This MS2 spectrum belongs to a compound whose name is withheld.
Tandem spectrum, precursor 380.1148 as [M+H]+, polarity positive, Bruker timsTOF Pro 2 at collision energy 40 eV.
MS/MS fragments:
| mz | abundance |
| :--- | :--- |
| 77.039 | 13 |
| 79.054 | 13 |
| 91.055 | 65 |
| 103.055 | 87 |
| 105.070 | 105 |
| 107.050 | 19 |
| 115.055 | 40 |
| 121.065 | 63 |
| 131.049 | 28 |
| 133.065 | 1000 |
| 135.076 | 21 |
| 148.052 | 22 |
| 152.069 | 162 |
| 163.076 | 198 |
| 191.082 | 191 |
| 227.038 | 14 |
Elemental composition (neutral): C16H20F3NO4S. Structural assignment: FC(F)(F)C1CCCN(S(=O)(=O)c2ccc(CCC(=O)OC)cc2)C1.
